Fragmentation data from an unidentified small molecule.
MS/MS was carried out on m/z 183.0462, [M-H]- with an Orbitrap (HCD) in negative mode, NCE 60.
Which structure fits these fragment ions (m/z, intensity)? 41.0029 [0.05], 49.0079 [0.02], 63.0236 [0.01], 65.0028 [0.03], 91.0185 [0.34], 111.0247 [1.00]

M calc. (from [M-H]-): 183.0462 + 1.0073 = 184.0535 Da
Q: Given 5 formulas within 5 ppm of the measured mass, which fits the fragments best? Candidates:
C9H9FO3 -0.5 ppm, 100%
C5H8N6S +2.0 ppm, 2%
C4H10ClFN4O +4.1 ppm, 28%
The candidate C9H9FO3 wins on explained fragment intensity; error -0.5 ppm, RDBE 5.
Given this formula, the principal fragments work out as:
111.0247 C6H4FO-, loss of C3H4O2
91.0185 C6H3O-, loss of C3H5FO2
41.0029 C2HO-, loss of C7H7FO2
Verdict: 2-(3-fluorophenoxy)propanoic acid, formula C9H9FO3, SMILES CC(Oc1cccc(F)c1)C(=O)O.
